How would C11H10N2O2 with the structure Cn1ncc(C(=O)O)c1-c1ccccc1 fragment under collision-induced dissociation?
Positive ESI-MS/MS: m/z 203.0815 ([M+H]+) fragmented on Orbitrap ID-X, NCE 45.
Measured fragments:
# High (>30%)
91.0541,116.0494,117.0572,118.0650,132.0807,159.0916 [C10H11N2+]
# Mid (5-30%)
42.0338,95.0490,115.0542,144.0682 [C9H8N2+],185.0710 [C11H9N2O+],203.0815 [C11H11N2O2+]
